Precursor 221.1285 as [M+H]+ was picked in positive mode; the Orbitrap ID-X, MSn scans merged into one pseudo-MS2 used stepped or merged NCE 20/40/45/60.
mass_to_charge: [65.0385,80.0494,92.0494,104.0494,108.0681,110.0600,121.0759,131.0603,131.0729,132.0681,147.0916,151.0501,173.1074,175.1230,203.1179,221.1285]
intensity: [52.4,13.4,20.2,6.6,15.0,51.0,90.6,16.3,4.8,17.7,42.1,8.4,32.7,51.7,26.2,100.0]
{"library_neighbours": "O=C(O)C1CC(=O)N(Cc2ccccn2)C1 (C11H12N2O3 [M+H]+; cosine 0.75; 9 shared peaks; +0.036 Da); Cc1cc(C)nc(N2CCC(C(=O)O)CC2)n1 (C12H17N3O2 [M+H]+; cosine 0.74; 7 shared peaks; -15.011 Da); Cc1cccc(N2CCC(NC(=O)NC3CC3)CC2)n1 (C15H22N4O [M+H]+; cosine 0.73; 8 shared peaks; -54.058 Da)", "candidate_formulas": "C12H16N2O2 (+0.2 ppm), C7H17ClN6 (+4.1 ppm), C9H17FN2O3 (-5.0 ppm)", "formula": "C12H16N2O2", "fragments": "175.1230 C11H15N2+, 147.0916 C9H11N2+, 121.0759 C7H9N2+, 110.0600 C6H8NO+, 65.0385 C5H5+", "name": "1-(5-methylpyridin-2-yl)piperidine-4-carboxylic acid", "smiles": "Cc1ccc(N2CCC(C(=O)O)CC2)nc1"}
